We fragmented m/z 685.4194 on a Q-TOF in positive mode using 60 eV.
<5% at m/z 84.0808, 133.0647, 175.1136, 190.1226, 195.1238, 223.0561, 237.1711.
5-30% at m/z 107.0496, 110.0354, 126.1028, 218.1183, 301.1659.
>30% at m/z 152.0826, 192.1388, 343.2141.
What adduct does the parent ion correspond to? [2M+H]+
Provide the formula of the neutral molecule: C19H26N4O2
Which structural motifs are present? phenol, urea, benzene ring, piperidine, pyrazole
Inferred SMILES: CC(C)n1cc(NC(=O)N2CCCCC2Cc2ccc(O)cc2)cn1
Best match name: 2-[(4-hydroxyphenyl)methyl]-N-[1-(propan-2-yl)-1H-pyrazol-4-yl]piperidine-1-carboxamide
